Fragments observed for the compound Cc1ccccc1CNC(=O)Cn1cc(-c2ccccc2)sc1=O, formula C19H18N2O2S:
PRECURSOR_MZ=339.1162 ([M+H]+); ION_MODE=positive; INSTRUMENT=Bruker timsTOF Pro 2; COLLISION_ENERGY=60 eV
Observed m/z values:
strong (>30%): 77.0389 [C6H5+] 103.0544 [C8H7+] 105.0701 [C8H9+]
medium (5-30%): 79.0542 [C6H7+] 130.0655 [C9H8N+]
weak (<5%): 91.0546 [C7H7+] 135.0263 162.0377 [C9H8NS+]
CCS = 186.2
